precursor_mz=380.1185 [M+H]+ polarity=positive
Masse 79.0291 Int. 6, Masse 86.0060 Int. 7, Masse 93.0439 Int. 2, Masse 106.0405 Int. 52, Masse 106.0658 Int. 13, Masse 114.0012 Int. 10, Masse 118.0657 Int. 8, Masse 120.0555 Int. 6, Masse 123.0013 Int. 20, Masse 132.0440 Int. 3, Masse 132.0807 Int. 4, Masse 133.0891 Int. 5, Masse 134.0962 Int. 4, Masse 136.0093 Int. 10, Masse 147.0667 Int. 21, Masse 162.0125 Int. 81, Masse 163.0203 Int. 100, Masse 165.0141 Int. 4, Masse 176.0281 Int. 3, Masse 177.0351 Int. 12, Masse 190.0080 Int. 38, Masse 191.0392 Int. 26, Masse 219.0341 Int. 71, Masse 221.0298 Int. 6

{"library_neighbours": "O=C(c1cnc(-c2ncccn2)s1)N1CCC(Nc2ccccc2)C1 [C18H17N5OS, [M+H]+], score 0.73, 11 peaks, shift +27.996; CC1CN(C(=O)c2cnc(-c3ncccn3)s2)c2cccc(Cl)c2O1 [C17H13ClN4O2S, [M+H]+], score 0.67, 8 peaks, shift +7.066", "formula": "C19H17N5O2S", "precursor_ion": "C19H18N5O2S+", "groups": "amide, benzene ring, thiazole, pyrimidine", "smiles": "O=C(NCC(=O)N1CCCc2ccccc21)c1cnc(-c2ncccn2)s1", "instrument": "Bruker timsTOF Pro 2", "collision_energy": "60 eV", "ccs": "197.8"}
